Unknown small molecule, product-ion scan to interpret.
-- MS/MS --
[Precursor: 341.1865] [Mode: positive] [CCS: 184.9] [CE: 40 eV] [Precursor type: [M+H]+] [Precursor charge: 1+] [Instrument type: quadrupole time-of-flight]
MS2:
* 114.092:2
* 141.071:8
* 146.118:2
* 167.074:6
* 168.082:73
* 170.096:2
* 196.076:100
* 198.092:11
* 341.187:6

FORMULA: C20H24N2O3
SMILES: COCC1CC(OC)CN1C(=O)c1ccc(-c2ccccc2)nc1C
